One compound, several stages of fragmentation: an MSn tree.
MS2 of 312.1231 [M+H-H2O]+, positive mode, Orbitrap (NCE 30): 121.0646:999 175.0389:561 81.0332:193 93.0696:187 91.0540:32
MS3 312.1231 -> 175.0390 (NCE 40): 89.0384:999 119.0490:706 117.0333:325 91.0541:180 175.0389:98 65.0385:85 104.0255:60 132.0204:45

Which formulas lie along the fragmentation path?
C18H18NO4+ -(C8H11NO)-> C10H7O3+
{"formula": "C18H19NO5", "smiles": "COc1cccc2cc(C(=O)NCC(C)(O)Cc3ccco3)oc12"}
